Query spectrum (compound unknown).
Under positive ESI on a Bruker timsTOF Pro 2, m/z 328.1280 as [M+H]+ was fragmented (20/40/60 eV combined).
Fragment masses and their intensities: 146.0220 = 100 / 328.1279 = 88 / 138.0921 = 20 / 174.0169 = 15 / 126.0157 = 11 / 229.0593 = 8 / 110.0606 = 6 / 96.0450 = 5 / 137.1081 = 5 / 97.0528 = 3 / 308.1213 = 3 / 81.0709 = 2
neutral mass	327.1195
fragments	229.0593 C10H8F3N2O+; 174.0169 C7H3F3NO+; 146.0220 C6H3F3N+; 110.0606 C6H8NO+; 97.0528 C5H7NO+
formula	C15H16F3N3O2
smiles	CN1CC2C(CCCN2C(=O)c2ncccc2C(F)(F)F)C1=O
